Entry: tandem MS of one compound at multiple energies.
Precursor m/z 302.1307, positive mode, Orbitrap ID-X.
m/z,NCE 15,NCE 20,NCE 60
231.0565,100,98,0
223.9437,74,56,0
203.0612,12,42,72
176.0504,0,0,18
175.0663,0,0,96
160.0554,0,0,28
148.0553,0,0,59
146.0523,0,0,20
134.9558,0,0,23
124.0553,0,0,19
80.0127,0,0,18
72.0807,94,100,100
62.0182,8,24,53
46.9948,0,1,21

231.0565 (C12H8FN2O2+) is most intense at low collision energy but is overtaken by 72.0807 (C4H10N+) at high collision energy.
1. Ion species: [M+H]+
2. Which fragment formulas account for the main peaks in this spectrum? 231.0565 C12H8FN2O2+; 203.0612 C11H8FN2O+; 175.0663 C10H8FN2+; 80.0127 C4H2NO+; 72.0807 C4H10N+
3. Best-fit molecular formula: C16H16FN3O2
4. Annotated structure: c1(-c2ccccc2F)ccc(=O)n(CC(=O)N2CCCC2)n1
